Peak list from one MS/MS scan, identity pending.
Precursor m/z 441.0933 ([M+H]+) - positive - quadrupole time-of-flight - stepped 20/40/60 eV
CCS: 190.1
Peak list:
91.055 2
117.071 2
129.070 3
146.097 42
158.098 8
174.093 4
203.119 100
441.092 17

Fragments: 203.119 C12H15N2O+, 174.093 C11H12NO+, 158.098 C11H12N+, 146.097 C10H12N+, 129.070 C10H9+
Diagnostic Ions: 91.055 = benzyl/tropylium
Formula: C21H21BrN4O2
Smiles: Brc1cccc(Cc2noc(CN3CCC(C(N)=O)(c4ccccc4)C3)n2)c1
